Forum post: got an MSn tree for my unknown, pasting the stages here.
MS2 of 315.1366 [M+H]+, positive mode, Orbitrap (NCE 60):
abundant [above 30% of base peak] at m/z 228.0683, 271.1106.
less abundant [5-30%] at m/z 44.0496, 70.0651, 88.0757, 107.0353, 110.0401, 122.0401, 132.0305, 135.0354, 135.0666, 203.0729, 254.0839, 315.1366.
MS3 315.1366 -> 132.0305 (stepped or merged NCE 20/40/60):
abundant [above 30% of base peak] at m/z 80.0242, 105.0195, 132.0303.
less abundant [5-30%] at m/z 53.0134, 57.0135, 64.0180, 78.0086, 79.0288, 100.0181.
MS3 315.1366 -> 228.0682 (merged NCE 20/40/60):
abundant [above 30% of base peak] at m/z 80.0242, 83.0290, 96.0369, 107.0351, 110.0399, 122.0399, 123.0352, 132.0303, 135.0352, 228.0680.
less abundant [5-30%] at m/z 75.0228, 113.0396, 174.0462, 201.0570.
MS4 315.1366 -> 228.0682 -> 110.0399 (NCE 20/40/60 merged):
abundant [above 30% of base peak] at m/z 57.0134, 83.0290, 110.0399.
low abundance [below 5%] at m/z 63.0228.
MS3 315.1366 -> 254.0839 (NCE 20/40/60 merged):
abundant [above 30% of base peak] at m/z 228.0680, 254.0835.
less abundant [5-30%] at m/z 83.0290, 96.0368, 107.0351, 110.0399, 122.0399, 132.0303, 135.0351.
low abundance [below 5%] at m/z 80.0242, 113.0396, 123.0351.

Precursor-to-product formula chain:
C15H16FN6O+ -(C10H14FNO)-> C5H2N5+
C15H16FN6O+ -(C4H9NO)-> C11H7FN5+ -(C5H2N4)-> C6H5FN+
C15H16FN6O+ -(C2H7NO)-> C13H9FN5+
Question: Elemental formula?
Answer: C15H15FN6O
Question: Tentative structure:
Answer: Fc1ccc(Nc2nc(N3CCOCC3)c3[nH]cnc3n2)cc1
Question: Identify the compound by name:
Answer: N-(4-fluorophenyl)-6-morpholino-9H-purin-2-amine
